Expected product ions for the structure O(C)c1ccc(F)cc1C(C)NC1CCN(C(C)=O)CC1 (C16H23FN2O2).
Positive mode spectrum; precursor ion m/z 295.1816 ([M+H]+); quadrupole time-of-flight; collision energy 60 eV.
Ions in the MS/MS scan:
103.0548 ... 999 "C8H7+", 77.0393 ... 914, 138.0480 ... 822 "C8H7FO+", 109.0454 ... 542 "C7H6F+", 137.0402 ... 173 "C8H6FO+", 101.0391 ... 130 "C8H5+", 84.0815 ... 129 "C5H10N+", 102.0466 ... 95 "C8H6+", 97.0456 ... 92 "C6H6F+", 153.0715 ... 91 "C9H10FO+", 118.0420 ... 80, 90.0469 ... 60 "C7H6+", 121.0454 ... 60 "C8H6F+", 123.0608 ... 54 "C8H8F+", 95.0299 ... 50 "C6H4F+", 75.0237 ... 43, 133.0653 ... 37 "C9H9O+", 91.0543 ... 26 "C7H7+", 83.0294 ... 24 "C5H4F+", 89.0391 ... 23 "C7H5+"
Ion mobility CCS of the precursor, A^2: 169.1
